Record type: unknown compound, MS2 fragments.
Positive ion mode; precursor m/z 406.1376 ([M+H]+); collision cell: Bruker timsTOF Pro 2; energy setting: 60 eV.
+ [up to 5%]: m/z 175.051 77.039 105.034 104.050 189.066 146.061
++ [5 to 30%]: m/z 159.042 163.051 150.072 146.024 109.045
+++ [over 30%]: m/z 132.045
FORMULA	C20H18F3N3O3
NAME	3-(2,4-dioxo-1,2,3,4-tetrahydroquinazolin-1-yl)-N-methyl-N-{[2-(trifluoromethyl)phenyl]methyl}propanamide
SMILES	CN(Cc1ccccc1C(F)(F)F)C(=O)CCn1c(=O)[nH]c(=O)c2ccccc21
